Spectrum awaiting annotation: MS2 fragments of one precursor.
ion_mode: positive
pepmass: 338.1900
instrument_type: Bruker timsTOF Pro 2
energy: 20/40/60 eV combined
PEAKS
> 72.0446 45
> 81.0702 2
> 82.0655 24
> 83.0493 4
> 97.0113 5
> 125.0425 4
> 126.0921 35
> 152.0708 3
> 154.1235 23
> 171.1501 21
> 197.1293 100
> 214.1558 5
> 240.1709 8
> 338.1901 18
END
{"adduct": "[M+H]+", "neutral_mass": "337.1824", "formula": "C17H27N3O2S", "rdbe": "6", "groups": "amide; urea; piperidine; thiophene", "smiles": "CC(Cc1cccs1)NC(=O)N1CCC(CC(=O)N(C)C)CC1"}
